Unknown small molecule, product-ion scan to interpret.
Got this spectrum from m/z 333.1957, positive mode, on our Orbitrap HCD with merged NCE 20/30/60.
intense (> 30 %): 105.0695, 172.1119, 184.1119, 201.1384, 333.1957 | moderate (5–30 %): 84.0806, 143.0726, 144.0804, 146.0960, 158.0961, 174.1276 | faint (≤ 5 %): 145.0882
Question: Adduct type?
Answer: [M+H]+
Question: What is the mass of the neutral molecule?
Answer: 332.1889
Question: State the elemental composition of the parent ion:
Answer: C22H25N2O+
Question: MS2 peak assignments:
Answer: 201.1384 C13H17N2+, 184.1119 C13H14N+, 174.1276 C12H16N+, 172.1119 C12H14N+, 105.0695 C8H9+
Question: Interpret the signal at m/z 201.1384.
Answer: C13H17N2+
Question: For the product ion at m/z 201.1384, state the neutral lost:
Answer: C9H8O
Question: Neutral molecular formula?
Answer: C22H24N2O
Question: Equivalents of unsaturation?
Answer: 12
Question: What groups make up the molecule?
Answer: amide, benzene ring, indole
Question: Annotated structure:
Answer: CCn1cc2c3c(cccc31)CN(C(=O)Cc1ccccc1C)CC2
Question: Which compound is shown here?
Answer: 1-(1-ETHYL-1,3,4,6-TETRAHYDRO-5H-AZEPINO[5,4,3-CD]INDOL-5-YL)-2-(2-METHYLPHENYL)-1-ETHANONE
